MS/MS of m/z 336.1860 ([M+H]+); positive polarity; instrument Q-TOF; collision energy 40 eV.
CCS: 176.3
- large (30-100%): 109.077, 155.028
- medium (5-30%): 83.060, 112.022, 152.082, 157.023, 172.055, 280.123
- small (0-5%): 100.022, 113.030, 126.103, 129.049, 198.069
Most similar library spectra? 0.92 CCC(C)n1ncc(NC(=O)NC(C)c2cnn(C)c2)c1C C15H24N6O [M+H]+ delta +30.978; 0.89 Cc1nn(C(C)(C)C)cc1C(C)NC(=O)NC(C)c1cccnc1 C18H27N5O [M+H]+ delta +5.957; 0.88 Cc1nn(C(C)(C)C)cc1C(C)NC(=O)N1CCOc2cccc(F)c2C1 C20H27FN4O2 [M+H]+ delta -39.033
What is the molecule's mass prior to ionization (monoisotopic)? 335.1780
Based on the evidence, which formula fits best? C16H25N5OS
Peak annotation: 280.123 C12H18N5OS+; 172.055 C6H10N3OS+; 155.028 C6H7N2OS+; 112.022 C5H6NS+; 109.077 C6H9N2+
What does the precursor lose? C4H8 (butene) to 280.123
Molecular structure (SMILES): Cc1nn(C(C)(C)C)cc1C(C)NC(=O)NCc1scnc1C
Annotated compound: 1-[1-(1-tert-butyl-3-methyl-1H-pyrazol-4-yl)ethyl]-3-[(4-methyl-1,3-thiazol-5-yl)methyl]urea
